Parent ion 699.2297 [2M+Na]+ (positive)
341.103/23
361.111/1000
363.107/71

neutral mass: 338.1197
formula: C17H20ClFN2O2
precursor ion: C34H40Cl2F2N4NaO4+
rdbe: 8
instrument: Bruker timsTOF Pro 2
collision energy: 40 eV
ccs: 251.6
